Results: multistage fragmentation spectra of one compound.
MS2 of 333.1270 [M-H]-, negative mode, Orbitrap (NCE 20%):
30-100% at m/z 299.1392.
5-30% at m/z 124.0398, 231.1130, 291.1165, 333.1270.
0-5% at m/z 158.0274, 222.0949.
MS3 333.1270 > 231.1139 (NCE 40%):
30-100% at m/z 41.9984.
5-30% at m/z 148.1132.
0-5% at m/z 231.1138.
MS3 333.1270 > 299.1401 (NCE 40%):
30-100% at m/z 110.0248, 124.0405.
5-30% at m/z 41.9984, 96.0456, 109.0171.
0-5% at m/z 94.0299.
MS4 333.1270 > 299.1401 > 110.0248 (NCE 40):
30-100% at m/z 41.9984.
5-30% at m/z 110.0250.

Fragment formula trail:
C17H21N2O3S- -(C4H6OS)-> C13H15N2O2-
C17H21N2O3S- -(H2S)-> C17H19N2O3- -(C12H15NO)-> C5H4NO2-
formula	C17H22N2O3S
name	N-(4-butylphenyl)-2-(2-methyl-3,5-dioxothiomorpholin-4-yl)acetamide
smiles	c1cc(NC(=O)CN2C(=O)CSC(C)C2=O)ccc1CCCC
